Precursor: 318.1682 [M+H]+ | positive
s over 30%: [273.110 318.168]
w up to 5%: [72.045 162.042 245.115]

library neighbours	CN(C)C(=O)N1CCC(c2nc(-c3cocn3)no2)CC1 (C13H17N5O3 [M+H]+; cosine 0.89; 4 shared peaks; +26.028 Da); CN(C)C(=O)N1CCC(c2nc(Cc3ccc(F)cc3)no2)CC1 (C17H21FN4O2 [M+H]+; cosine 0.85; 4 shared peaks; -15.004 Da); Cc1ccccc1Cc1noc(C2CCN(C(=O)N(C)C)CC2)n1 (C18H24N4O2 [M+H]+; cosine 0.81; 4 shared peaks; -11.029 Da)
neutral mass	317.1600
formula	C14H19N7O2
precursor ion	C14H20N7O2+
fragments	273.110 C12H13N6O2+; 245.115 C11H13N6O+
smiles	CN(C)C(=O)N1CCC(c2nc(-c3nccc(N)n3)no2)CC1
instrument	Bruker timsTOF Pro 2
collision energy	20 eV
ccs	170.5
